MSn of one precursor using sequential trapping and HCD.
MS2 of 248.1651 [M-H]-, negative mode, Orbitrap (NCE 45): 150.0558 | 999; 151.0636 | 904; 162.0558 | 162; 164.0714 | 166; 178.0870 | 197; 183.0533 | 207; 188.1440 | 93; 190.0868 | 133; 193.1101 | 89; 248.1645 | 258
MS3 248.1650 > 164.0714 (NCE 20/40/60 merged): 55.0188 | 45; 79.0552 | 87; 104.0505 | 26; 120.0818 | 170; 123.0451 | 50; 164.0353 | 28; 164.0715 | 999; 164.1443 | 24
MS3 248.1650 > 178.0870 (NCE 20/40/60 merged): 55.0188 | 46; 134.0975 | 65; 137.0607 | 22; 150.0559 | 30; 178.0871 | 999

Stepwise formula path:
C15H22NO2- -(C6H12)-> C9H10NO2-
C15H22NO2- -(C5H10)-> C10H12NO2-
- Give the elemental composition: C15H23NO2
- Class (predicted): Organoheterocyclic compounds > Pyridines and derivatives > Methylpyridines
- Structure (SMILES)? CCCCc1c(CC=C(C)C)[nH]c(O)c(C)c1=O
